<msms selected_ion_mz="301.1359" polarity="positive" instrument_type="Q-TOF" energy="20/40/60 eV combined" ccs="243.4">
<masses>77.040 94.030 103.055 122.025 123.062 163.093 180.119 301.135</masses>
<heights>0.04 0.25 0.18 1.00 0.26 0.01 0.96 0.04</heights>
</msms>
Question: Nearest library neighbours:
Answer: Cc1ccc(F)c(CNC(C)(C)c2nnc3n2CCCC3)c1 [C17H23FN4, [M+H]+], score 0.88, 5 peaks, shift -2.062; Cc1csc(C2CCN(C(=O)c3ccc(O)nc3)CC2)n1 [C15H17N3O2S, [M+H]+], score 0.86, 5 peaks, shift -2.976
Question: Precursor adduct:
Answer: [M+H]+
Question: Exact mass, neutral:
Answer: 300.1274
Question: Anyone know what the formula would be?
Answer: C17H17FN2O2
Question: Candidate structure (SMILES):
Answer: O=C(c1cccnc1O)N(CCc1cccc(F)c1)C1CC1
